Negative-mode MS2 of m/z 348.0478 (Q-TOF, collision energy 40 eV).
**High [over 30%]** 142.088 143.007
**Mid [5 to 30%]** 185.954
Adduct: [M-H]-
Neutral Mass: 349.0551
Formula: C14H17ClFNO4S
Precursor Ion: C14H16ClFNO4S-
Groups: carboxylic acid, sulfonamide, benzene ring, piperidine, aryl fluoride, aryl chloride
Smiles: CC1CN(S(=O)(=O)Cc2c(F)cccc2Cl)CCC1C(=O)O
